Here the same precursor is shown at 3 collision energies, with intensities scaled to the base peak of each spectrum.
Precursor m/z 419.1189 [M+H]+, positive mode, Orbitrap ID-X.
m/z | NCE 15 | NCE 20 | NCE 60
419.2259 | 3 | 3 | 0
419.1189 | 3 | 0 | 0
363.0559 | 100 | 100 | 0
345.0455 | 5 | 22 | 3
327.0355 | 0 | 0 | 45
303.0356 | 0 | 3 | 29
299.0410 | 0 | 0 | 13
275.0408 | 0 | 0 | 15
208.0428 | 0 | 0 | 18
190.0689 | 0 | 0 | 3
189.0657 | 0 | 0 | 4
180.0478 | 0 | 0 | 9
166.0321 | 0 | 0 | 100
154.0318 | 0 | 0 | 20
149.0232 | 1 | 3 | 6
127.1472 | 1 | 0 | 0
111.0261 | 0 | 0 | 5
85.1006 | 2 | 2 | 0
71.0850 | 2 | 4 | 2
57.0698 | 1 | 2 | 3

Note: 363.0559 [C17H16ClN2O3S+] is the top peak at low CE, replaced by 166.0321 [C8H8NOS+] once the energy is high.
formula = C21H23ClN2O3S
smiles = CC(C)(C)OC(=O)CC1N=C(c2ccc(Cl)cc2)c2c(sc(C)c2C)NC1=O
